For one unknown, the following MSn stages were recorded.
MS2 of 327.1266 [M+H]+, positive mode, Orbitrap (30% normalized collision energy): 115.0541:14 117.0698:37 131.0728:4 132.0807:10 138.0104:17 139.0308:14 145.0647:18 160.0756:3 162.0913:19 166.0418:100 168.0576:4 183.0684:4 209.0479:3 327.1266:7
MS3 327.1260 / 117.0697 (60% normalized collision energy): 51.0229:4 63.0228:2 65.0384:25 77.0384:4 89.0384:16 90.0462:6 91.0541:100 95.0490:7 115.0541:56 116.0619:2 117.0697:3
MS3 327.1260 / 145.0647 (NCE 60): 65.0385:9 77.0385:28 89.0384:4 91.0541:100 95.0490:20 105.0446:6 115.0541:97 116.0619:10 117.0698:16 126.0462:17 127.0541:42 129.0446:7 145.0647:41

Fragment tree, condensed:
C19H20ClN2O+, minus C10H11ClN2O gives C9H9+
C19H20ClN2O+, minus C9H11ClN2 gives C10H9O+
1. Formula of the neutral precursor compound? C19H19ClN2O
2. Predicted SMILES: CCC(=NNC(=O)C1CC1c1ccccc1)c1cccc(Cl)c1
